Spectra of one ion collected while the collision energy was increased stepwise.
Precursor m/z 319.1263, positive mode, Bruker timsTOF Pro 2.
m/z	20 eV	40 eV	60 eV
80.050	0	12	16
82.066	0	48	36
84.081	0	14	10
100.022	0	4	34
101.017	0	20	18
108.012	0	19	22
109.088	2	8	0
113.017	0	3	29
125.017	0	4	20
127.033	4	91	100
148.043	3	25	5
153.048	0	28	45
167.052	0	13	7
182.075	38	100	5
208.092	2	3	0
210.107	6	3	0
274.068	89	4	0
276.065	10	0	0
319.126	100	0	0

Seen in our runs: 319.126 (C12H23N4O2S2+) tops the low-energy scan, 127.033 (C5H7N2S+) tops the high-energy scan.
1. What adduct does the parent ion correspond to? [M+H]+
2. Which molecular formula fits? C12H22N4O2S2
3. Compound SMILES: n1ccsc1N1CCN(CCCS(=O)(=O)N(C)C)CC1
